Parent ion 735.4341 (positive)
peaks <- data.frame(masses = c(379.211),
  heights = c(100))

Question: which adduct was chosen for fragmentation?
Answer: [2M+Na]+
Question: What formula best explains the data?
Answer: C20H28N4O2
Question: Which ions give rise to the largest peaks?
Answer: 379.211 C20H28N4NaO2+
Question: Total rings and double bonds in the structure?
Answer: 9
Question: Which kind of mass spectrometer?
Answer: Bruker timsTOF Pro 2
Question: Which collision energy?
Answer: 40 eV
Question: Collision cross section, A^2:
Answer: 262.2
